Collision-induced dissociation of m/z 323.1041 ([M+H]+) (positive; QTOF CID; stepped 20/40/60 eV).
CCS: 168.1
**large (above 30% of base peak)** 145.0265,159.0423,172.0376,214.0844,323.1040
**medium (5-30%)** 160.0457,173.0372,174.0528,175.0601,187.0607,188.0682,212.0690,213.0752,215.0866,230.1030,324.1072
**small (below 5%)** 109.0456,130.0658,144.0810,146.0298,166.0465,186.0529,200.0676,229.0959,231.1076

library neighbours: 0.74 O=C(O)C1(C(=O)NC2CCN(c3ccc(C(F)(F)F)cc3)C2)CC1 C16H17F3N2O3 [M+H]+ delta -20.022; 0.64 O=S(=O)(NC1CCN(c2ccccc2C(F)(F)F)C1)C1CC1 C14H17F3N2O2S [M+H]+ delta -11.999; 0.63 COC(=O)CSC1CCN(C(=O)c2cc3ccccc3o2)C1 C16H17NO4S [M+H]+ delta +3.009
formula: C13H17F3N2O2S
precursor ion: C13H18F3N2O2S+
fragments: 214.0844 C11H11F3N+; 159.0423 C8H6F3+; 145.0265 C7H4F3+
smiles: CCS(=O)(=O)NC1CCN(c2ccc(C(F)(F)F)cc2)C1
name: N-{1-[4-(trifluoromethyl)phenyl]pyrrolidin-3-yl}ethane-1-sulfonamide
